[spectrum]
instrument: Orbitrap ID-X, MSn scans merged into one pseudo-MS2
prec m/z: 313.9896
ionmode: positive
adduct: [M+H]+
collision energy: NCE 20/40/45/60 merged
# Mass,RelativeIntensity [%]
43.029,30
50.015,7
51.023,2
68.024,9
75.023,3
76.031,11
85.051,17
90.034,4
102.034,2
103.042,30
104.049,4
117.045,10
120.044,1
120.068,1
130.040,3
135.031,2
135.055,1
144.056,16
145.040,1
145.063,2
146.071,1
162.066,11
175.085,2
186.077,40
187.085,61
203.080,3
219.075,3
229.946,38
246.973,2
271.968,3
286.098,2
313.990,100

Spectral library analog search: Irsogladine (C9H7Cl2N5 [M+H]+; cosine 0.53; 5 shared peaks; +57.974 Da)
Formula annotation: C9H8IN5
What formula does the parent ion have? C9H9IN5+
Report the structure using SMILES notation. Nc1nc(N)nc(-c2ccc(I)cc2)n1
